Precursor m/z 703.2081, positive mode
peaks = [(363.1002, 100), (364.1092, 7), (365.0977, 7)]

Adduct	[2M+Na]+
Neutral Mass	340.1093
Formula	C15H20N2O5S
Instrument	Bruker timsTOF Pro 2
Collision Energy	stepped 20/40/60 eV
Ccs	261.4
